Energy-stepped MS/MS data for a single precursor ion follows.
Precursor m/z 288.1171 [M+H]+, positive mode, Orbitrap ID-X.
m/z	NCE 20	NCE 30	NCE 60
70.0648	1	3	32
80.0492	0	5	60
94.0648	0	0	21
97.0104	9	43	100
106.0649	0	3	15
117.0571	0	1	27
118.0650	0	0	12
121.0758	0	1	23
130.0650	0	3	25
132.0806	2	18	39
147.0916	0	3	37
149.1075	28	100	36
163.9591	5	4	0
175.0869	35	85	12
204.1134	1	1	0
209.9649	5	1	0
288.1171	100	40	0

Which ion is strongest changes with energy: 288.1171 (C15H18N3OS+) at the low end, 97.0104 (C5H5S+) at the high end.
Major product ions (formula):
175.0869 C10H11N2O+; 149.1075 C9H13N2+; 147.0916 C9H11N2+; 132.0806 C9H10N+; 130.0650 C9H8N+; 121.0758 C7H9N2+; 118.0650 C8H8N+; 117.0571 C8H7N+
Elemental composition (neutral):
C15H17N3OS
Annotated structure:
c1ccc(C2CCCN2C(=O)NCc2ccsc2)cn1
